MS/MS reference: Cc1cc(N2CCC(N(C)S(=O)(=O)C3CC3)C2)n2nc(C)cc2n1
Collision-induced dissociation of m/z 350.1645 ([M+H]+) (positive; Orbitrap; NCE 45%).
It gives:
82.065; 12% [C5H8N+] | 83.073; 17% [C5H9N+] | 132.055; 11% [C7H6N3+] | 147.079; 7% [C8H9N3+] | 163.097; 8% [C8H11N4+] | 175.098; 100% [C9H11N4+] | 176.106; 64% [C9H12N4+] | 189.113; 10% [C10H13N4+] | 201.113; 12% [C11H13N4+] | 202.121; 6% [C11H14N4+] | 203.129; 6% [C11H15N4+] | 215.093; 7% | 217.132; 7% | 230.140; 28% [C12H16N5+] | 244.156; 13% [C13H18N5+] | 350.164; 60% [C16H24N5O2S+]
